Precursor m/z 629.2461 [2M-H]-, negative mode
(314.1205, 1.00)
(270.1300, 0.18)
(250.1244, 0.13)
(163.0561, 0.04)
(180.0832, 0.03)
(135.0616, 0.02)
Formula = C18H18FNO3
Smiles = CC(Cc1cccc(F)c1)C(=O)NCc1ccc(C(=O)O)cc1
Instrument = Bruker timsTOF Pro 2
Collision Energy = stepped 20/40/60 eV
Ccs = 249.7
